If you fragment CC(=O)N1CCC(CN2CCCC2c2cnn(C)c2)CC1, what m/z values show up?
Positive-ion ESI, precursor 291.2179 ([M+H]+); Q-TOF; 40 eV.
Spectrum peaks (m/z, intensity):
- TALL (> 30 %): 95.062 98.097 135.092
- MEDIUM (5–30 %): 77.039 93.058 94.066 96.081 108.082 120.069 133.077 137.108
- SHORT (≤ 5 %): 80.050 91.055 92.050 106.066 109.078 110.097 118.066 119.061 232.182
